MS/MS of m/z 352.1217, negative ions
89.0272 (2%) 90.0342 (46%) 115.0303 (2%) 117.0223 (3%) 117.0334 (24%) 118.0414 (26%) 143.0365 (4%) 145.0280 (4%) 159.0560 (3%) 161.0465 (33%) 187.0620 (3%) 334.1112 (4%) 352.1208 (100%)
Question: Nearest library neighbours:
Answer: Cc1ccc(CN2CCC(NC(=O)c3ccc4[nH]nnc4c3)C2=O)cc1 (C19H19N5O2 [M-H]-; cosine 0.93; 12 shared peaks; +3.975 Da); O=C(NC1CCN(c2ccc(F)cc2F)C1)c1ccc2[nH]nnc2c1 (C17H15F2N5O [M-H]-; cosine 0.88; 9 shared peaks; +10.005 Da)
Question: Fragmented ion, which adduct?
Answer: [M-H]-
Question: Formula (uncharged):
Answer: C18H16FN5O2
Question: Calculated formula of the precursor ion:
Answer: C18H15FN5O2-
Question: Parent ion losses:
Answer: H2O (water) to 334.1112
Question: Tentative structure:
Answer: O=C(NC1CCN(Cc2ccc(F)cc2)C1=O)c1ccc2[nH]nnc2c1
Question: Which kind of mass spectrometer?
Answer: Bruker timsTOF Pro 2
Question: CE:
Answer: 40 eV
Question: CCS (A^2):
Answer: 193.2
